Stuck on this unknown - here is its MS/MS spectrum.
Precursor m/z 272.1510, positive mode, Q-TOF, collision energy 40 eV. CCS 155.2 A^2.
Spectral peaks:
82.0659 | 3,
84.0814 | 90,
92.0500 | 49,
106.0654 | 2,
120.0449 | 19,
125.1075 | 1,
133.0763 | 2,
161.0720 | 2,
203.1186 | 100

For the [M+H]+ case the neutral comes to 272.1510 - 1.0073 = 271.1437 Da.
At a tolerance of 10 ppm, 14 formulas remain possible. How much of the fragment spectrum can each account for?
C14H17N5O +1.5 ppm, 100%
C11H18FN5O2 -2.7 ppm, 100%
C9H17F4N5 +6.3 ppm, 72%
Tied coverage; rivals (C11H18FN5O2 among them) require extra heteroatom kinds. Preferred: C14H17N5O, +1.5 ppm, RDBE 9.
Interpretation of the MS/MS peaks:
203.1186 C12H15N2O+, loss of C2H3N3
120.0449 C7H6NO+, loss of C7H12N4
92.0500 C6H6N+, loss of C8H12N4O
84.0814 C5H10N+, loss of C9H8N4O
82.0659 C5H8N+, loss of C9H10N4O
Substructures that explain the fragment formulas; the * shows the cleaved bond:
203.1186 *CC1CCCN1C(=O)Cc1cccnc1
120.0449 *C(=O)Cc1cccnc1
92.0500 *Cc1cccnc1
84.0814 *CC1CCCN1*
This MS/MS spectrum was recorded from O=C(Cc1cccnc1)N1CCCC1Cn1ccnn1, which has the formula C14H17N5O.
